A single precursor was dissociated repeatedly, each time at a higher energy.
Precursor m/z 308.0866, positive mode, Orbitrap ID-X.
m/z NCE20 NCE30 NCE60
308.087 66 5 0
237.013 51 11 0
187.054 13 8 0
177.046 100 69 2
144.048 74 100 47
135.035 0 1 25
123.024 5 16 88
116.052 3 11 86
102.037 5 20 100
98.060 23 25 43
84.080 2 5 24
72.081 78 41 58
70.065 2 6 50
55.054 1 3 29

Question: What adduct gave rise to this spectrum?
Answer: [M+H]+
Question: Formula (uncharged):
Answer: C14H14FN3O2S
Question: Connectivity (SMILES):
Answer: c1cccc(F)c1-c1nnc(SCC(=O)N2CCCC2)o1
